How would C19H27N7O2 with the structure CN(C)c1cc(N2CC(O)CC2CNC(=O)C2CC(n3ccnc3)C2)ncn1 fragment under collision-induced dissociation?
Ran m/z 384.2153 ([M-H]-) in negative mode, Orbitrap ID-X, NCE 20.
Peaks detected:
strong (>30%): 366.205 [C19H24N7O-] 384.216 [C19H26N7O2-]
medium (5-30%): 67.030 [C3H3N2-] 298.168 [C16H20N5O-] 316.178 [C16H22N5O2-]
weak (<5%): 164.082 [C8H10N3O-] 179.093
